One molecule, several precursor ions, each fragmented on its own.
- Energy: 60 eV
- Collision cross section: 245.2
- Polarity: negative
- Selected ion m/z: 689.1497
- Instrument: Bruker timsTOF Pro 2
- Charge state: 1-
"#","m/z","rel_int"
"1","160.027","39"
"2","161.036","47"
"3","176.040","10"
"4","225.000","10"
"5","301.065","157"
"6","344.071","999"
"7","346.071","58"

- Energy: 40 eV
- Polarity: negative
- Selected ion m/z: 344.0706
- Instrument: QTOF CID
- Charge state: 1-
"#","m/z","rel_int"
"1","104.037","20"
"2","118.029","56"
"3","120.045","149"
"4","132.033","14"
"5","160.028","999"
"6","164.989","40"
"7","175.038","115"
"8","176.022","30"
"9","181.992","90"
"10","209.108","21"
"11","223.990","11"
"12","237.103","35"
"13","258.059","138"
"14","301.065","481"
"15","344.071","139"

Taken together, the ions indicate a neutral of 345.0785 from 689.1497 as [2M-H]-, 345.0779 from 344.0706 as [M-H]-.
1. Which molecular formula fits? C16H15N3O4S
2. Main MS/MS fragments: from the [2M-H]- precursor, 344.071 C16H14N3O4S-; 161.036 C8H5N2O2-
3. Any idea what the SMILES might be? Cc1cccc(CNS(=O)(=O)c2ccc3[nH]c(=O)[nH]c(=O)c3c2)c1
